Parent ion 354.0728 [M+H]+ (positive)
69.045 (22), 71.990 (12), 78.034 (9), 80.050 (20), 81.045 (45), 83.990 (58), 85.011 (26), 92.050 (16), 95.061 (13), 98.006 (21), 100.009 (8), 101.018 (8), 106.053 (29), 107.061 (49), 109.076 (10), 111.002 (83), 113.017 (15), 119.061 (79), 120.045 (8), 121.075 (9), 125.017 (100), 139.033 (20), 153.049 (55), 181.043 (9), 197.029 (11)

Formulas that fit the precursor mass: C15H13F2N3O3S (+2.7 ppm), C9H16Cl2F3N5O2 (+6.3 ppm), C8H16ClF3N5O3P (+6.8 ppm), C10H17ClF4N3O2P (-7.9 ppm), C10H16N3O9P (+8.8 ppm); 121 CHNOPSFCl formulas within 10 ppm
Provide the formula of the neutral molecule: C15H13F2N3O3S
SMILES: c1(NC(=O)CSc2nccn2C2CC2)ccc2c(c1)OC(F)(F)O2
Instrument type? Bruker timsTOF Pro 2
Energy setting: 60 eV
Collision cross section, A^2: 181.9
